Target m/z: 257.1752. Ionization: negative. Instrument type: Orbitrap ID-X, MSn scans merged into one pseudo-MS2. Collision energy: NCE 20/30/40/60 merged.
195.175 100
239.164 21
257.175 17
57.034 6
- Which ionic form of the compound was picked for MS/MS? [M-H]-
- What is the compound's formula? C14H26O4
- Identify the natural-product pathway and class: Fatty acids > Fatty Acids and Conjugates > Dicarboxylic acids
- Assigned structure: O=C(O)CCCCCCCCCCCCC(=O)O
- Molecule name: Tetradecanedioic acid
- Reported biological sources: Pinus radiata, Arabidopsis thaliana
